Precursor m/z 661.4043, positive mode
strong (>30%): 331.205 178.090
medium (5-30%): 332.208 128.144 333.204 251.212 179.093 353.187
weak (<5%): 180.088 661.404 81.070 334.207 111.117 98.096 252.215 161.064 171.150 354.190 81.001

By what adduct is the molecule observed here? [2M+H]+
Q: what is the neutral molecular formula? C16H30N2O3S
Identify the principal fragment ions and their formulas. 331.205 C16H31N2O3S+, 251.212 C15H27N2O+, 178.090 C7H16NO2S+, 128.144 C8H18N+
Substructures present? sulfone, urea
Structure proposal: CC1CCCCC1CNC(=O)NC1CCCC(S(C)(=O)=O)C1
Name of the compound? 1-(3-methanesulfonylcyclohexyl)-3-[(2-methylcyclohexyl)methyl]urea
Instrument: Bruker timsTOF Pro 2
Energy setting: stepped 20/40/60 eV
Collision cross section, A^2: 263.8
